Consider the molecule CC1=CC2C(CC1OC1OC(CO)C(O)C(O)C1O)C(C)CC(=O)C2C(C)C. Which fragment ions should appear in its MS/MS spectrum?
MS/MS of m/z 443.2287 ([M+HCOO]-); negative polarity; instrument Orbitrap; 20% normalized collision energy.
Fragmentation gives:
443.227 9
397.221 12
161.045 8
101.024 2
44.998 100
